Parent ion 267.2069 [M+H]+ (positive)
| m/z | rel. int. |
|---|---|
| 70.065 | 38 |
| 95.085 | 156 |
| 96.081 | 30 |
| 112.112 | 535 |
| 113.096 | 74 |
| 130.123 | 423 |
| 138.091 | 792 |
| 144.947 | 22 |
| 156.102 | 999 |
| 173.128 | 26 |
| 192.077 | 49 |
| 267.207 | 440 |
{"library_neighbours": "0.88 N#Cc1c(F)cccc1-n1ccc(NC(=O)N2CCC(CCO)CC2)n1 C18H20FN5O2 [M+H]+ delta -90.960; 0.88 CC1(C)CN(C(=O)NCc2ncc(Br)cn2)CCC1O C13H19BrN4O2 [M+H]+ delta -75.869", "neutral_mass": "266.1994", "formula": "C15H26N2O2", "precursor_ion": "C15H27N2O2+", "fragments": "156.102 C8H14NO2+, 138.091 C8H12NO+, 112.112 C7H14N+", "name": "N-[(cyclohex-1-en-1-yl)methyl]-4-hydroxy-3,3-dimethylpiperidine-1-carboxamide", "smiles": "CC1(C)CN(C(=O)NCC2=CCCCC2)CCC1O", "instrument": "Orbitrap ID-X", "collision_energy": "NCE 30%"}
